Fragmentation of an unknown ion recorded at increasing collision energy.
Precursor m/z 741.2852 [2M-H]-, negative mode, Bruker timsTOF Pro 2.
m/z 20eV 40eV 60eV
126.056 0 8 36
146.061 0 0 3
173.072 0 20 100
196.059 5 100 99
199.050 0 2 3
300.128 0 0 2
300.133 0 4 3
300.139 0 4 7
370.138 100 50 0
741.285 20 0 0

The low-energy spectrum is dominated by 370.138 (C17H19F3N3O3-), the high-energy spectrum by 173.072 (C10H9N2O-).
1. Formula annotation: C17H20F3N3O3
2. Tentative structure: CC(C)C(NC(=O)NCc1cc(=O)[nH]c2ccccc12)C(O)C(F)(F)F
